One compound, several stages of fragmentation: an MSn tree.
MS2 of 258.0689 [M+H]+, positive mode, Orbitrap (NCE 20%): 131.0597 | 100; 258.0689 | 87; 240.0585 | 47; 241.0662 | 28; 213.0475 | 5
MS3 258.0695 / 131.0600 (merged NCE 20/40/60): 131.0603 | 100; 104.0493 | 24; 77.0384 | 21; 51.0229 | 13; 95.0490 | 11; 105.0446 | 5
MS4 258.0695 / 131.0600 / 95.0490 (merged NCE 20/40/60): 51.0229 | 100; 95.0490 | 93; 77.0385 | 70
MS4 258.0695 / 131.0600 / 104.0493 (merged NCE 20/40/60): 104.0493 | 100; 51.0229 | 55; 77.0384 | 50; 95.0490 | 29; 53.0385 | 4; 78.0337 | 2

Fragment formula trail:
C13H12N3OS+, minus C5H5NOS gives C8H7N2+, minus CHN gives C7H6N+
Q: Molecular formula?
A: C13H11N3OS
Q: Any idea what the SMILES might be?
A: ON=C(Cc1nc2ccccc2[nH]1)c1cccs1
